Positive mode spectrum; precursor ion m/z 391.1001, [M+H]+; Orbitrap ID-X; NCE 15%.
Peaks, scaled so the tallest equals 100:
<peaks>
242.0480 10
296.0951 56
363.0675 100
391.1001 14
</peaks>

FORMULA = C15H22N2O6S2
RDBE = 6
SMILES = CCOC(=O)c1cccc(S(=O)(=O)N2CCCC(NS(C)(=O)=O)C2)c1
